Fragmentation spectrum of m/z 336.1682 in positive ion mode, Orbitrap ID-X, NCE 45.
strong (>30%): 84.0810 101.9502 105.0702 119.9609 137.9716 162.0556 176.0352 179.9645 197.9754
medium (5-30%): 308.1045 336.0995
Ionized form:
[M+Na]+
What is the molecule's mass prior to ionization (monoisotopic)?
313.1790
Formulas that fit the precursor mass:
C18H23N3O2 (-0.2 ppm), C9H25FN7O2P (-0.5 ppm), C12H29Cl2N5 (-3.3 ppm); 13 CHNOPSFCl formulas within 5 ppm
Which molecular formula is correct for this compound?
C18H23N3O2
Inferred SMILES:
Cc1nc(C2(NC(=O)CC(C)c3ccccc3)CCCC2)no1
